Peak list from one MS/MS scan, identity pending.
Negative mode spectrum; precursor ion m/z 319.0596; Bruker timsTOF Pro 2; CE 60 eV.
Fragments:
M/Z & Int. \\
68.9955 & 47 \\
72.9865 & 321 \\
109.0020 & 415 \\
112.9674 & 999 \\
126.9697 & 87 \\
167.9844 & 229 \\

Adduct [M-H]- -> M = 319.0596 + 1.0073 = 320.0669 Da
88 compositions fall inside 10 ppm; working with C10H11F3N6OS (+0.5 ppm; RDBE 7).
Can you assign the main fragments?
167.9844 C3HF3N3S-, loss of C7H9N3O
68.9955 CF3-, loss of C9H10N6OS
Candidate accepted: CCCn1cc(NC(=O)Nc2nnc(C(F)(F)F)s2)cn1, C10H11F3N6OS.
